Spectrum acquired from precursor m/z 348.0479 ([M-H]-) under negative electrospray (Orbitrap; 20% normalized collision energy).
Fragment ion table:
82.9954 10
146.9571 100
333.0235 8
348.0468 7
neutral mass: 349.0555
formula: C15H15N3O3S2
neutral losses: CH3 (a methyl radical) to 333.0235
smiles: c1(=O)c(NS(=O)(=O)c2cccs2)c(C)n(C)n1-c1ccccc1
